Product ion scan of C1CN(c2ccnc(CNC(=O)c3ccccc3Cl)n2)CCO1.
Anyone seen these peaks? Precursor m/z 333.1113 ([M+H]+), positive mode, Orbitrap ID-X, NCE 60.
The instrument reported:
86.0596 26 C4H8NO+
93.0443 6 C5H5N2+
124.0754 4
129.0099 2
138.9942 100 C7H4ClO+
178.0975 7 C9H12N3O+
315.1017 4 C16H16ClN4O+
